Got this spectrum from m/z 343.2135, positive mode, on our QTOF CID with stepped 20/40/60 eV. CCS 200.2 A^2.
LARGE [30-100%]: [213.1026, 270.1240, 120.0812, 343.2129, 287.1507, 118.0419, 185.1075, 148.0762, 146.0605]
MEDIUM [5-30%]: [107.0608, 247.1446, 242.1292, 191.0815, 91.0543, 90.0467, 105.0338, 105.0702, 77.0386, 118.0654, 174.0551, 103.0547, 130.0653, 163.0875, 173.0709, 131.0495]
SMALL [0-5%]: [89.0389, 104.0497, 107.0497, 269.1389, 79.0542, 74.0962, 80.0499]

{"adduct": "[M+H]+", "neutral_mass": "342.2056", "candidate_formulas": "C19H26N4O2 (+1.9 ppm), C15H31FO7 (+2.5 ppm), C9H27FN10OS (-3.5 ppm), C13H28F2N4O4 (-4.8 ppm), C16H30N4O2S (-8.0 ppm); 35 CHNOPSFCl formulas within 10 ppm", "formula": "C19H26N4O2", "fragments": "270.1240 C15H16N3O2+; 213.1026 C13H13N2O+; 120.0812 C8H10N+", "smiles": "Cc1cc(C)n(Cc2ccc(C(=O)NCC(=O)NC(C)(C)C)cc2)n1"}
